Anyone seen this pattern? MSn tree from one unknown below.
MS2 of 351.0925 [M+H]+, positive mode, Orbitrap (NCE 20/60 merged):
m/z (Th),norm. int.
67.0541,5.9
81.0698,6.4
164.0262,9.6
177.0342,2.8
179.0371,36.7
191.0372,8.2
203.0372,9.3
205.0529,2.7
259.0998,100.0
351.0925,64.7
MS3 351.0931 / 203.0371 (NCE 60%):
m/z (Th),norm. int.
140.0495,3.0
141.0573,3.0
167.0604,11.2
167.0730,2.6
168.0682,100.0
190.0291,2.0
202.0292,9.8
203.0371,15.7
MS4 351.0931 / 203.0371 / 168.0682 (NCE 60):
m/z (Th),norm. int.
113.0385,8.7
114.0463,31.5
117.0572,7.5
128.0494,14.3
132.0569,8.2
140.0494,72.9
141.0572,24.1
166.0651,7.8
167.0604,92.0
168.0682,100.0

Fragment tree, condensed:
C17H20ClN2O2S+, minus C6H12O2S gives C11H8ClN2+, minus Cl gives C11H8N2+
formula	C17H19ClN2O2S
smiles	O=S1(=O)CCC2(CCCN(c3ccnc4cc(Cl)ccc34)C2)C1
